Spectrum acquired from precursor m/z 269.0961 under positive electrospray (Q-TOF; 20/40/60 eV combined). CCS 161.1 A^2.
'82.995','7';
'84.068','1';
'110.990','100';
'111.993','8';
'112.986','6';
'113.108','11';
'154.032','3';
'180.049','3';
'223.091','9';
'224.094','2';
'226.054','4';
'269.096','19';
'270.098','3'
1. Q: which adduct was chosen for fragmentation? [M+H]+
2. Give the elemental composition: C12H16N2O3S
3. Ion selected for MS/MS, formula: C12H17N2O3S+
4. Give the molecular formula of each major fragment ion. 226.054 C10H12NO3S+, 223.091 C11H15N2OS+, 113.108 C6H13N2+, 110.990 C5H3OS+, 82.995 C4H3S+
5. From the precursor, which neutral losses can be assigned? CH2O2 (formic acid (or H2O + CO)) to 223.091
6. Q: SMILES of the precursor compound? CC(C(=O)O)N1CCN(C(=O)c2cccs2)CC1
